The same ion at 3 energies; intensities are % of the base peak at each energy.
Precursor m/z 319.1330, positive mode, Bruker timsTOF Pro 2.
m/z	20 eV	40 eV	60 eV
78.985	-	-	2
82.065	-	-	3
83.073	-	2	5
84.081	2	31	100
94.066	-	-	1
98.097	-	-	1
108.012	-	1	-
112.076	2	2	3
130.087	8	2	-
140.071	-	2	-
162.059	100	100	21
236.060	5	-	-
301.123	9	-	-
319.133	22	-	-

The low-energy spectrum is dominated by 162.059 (C6H12NO2S+), the high-energy spectrum by 84.081 (C5H10N+).
Adduct: [M+H]+
Formula: C13H22N2O5S
Smiles: CS(=O)(=O)N1CCCCC1C(=O)N1CCCC(C(=O)O)C1
